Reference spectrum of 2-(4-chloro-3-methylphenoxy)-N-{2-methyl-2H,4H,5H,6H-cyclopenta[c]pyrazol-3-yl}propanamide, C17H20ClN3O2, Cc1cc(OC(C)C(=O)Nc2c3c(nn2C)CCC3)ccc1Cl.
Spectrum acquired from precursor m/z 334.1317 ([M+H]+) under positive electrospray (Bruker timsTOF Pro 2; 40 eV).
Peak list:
strong (>30%): 136.0873 137.0950 [C9H13O+] 164.1186
medium (5-30%): 107.0609 [C6H7N2+] 108.0594 121.0764 [C7H9N2+] 123.0901 [C7H11N2+] 164.0822 192.1137
weak (<5%): 94.0659 109.0762 [C6H9N2+] 120.0689 149.1082 150.1128 169.0419
